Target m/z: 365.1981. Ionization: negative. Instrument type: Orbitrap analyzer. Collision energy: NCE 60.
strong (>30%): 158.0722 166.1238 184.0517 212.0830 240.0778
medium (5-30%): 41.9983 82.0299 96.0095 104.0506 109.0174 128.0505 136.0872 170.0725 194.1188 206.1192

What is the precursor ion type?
[M-H]-
Formula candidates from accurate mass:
C21H26N4O2 (-0.5 ppm), C16H26F4N4O (+3.0 ppm), C15H32Cl2N6 (-3.2 ppm), C18H27FN4O3 (-3.7 ppm), C18H32F2O3S (+3.7 ppm); 20 CHNOPSFCl formulas within 5 ppm
What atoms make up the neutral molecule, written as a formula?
C21H26N4O2
Peak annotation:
212.0830 C12H10N3O-, 184.0517 C10H6N3O-, 158.0722 C9H8N3-
Predicted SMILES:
CC1CCC(N2CC(C(=O)Nc3cn[nH]c3-c3ccccc3)CC2=O)CC1
